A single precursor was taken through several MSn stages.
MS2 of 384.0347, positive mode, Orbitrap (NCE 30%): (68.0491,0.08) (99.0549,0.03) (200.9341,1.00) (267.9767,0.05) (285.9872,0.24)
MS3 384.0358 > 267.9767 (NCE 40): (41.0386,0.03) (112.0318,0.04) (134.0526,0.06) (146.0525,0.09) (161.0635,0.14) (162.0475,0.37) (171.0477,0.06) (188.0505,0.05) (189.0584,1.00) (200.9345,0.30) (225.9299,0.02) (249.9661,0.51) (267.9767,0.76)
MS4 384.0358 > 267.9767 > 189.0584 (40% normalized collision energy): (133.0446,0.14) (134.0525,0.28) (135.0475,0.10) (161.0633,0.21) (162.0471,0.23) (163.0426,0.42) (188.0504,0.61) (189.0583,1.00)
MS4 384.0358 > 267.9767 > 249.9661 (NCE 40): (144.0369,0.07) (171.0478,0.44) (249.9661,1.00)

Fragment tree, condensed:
C15H16BrFN3O3+ -(C4H8N2O2)-> C11H8BrFNO+ -(Br)-> C11H8FNO+
C15H16BrFN3O3+ -(C4H8N2O2)-> C11H8BrFNO+ -(H2O)-> C11H6BrFN+
Question: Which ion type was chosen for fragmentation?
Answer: [M+H]+
Question: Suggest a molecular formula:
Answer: C15H15BrFN3O3
Question: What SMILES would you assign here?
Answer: CCc1nnc(C2CC(O)CN2C(=O)c2cc(F)cc(Br)c2)o1
Question: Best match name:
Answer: (3R,5R)-1-(3-bromo-5-fluorobenzoyl)-5-(5-ethyl-1,3,4-oxadiazol-2-yl)pyrrolidin-3-ol
